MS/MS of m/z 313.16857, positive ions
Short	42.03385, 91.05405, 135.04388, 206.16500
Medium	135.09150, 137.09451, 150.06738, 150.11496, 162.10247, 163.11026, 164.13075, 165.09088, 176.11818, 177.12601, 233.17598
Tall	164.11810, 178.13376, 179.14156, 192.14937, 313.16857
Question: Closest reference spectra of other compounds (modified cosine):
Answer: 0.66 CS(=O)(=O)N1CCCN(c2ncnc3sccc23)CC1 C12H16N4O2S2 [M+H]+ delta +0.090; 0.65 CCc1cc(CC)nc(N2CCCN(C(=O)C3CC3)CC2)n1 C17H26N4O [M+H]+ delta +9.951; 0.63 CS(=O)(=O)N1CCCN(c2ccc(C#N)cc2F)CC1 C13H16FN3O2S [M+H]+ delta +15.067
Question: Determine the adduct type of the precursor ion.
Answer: [M+H]+
Question: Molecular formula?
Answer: C14H24N4O2S
Question: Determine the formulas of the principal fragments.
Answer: 192.14937 C11H18N3+, 179.14156 C10H17N3+, 178.13376 C10H16N3+, 164.11810 C9H14N3+, 135.09150 C8H11N2+
Question: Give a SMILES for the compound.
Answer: Cc1nc(N2CCN(S(C)(=O)=O)CC2)cc(C(C)(C)C)n1
Question: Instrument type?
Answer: Orbitrap ID-X, MSn scans merged into one pseudo-MS2
Question: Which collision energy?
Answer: merged NCE 20/40/45/60
